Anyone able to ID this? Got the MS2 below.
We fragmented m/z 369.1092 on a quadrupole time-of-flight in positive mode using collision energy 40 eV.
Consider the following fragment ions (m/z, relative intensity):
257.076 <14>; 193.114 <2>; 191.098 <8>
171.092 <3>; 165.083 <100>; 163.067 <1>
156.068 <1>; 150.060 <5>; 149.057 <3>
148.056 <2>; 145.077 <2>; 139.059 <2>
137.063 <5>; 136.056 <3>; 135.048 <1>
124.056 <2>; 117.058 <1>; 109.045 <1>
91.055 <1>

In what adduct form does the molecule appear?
[M+H]+
What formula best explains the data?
C17H18F2N2O3S
Structure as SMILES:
C(CNc1cc(N2CCCS2(=O)=O)ccc1F)Oc1ccccc1F
Compound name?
2-(4-fluoro-3-{[2-(2-fluorophenoxy)ethyl]amino}phenyl)-1lambda6,2-thiazolidine-1,1-dione
